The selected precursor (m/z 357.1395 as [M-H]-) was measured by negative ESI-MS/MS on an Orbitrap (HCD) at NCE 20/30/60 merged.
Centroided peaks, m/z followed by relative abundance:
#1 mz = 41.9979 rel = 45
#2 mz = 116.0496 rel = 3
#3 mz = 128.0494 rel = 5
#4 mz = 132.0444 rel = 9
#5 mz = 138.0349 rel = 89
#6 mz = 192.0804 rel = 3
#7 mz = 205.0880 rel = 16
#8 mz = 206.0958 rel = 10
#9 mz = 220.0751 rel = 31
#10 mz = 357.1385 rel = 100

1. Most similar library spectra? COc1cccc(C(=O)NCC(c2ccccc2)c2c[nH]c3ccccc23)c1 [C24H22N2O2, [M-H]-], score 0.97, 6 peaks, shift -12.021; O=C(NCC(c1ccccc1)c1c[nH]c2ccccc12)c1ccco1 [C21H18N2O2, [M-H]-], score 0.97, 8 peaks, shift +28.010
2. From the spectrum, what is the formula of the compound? C23H19FN2O
3. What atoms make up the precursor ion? C23H18FN2O-
4. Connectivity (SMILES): O=C(NCC(c1ccccc1)c1c[nH]c2ccccc12)c1ccc(F)cc1
5. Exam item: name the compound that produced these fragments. 4-fluoro-N-[2-(1H-indol-3-yl)-2-phenylethyl]benzamide
